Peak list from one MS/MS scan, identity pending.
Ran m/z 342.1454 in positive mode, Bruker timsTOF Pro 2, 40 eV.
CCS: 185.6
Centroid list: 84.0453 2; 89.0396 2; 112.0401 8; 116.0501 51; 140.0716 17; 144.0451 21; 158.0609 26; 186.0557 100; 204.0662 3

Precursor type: [M+H]+
Q: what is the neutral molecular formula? C18H19N3O4
Identify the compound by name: N-[3-(2,5-dioxopyrrolidin-1-yl)propyl]-5-methyl-2-phenyl-1,3-oxazole-4-carboxamide
Please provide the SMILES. Cc1oc(-c2ccccc2)nc1C(=O)NCCCN1C(=O)CCC1=O
